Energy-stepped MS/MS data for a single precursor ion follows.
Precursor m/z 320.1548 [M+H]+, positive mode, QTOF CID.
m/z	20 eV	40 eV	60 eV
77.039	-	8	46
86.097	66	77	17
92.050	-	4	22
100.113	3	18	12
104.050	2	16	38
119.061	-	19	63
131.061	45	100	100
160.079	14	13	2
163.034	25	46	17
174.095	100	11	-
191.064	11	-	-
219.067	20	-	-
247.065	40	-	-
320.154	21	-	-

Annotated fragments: 247.065 C11H11N4OS+, 174.095 C8H16NOS+, 160.079 C7H14NOS+, 100.113 C6H14N+, 92.050 C6H6N+, 86.097 C5H12N+, 77.039 C6H5+. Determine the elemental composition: C15H21N5OS. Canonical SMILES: CC(C)CNC(=O)C(C)SCc1nnnn1-c1ccccc1.
